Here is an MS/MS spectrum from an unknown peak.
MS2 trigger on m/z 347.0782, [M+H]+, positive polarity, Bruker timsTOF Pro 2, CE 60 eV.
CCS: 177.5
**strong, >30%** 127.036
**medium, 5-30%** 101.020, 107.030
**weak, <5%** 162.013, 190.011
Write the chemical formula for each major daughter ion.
127.036 C7H5F2+
Proposed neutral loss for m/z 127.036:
C9H8N4OS
Deduce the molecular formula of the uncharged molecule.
C16H12F2N4OS
Functional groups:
amide; benzene ring; thiazole; aryl fluoride
Structure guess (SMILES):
CN(Cc1ccc(F)c(F)c1)C(=O)c1csc(-c2cnccn2)n1
